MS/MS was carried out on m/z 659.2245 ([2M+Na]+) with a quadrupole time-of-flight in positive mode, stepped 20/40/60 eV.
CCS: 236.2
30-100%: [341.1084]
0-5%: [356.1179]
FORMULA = C17H16F2N2O2
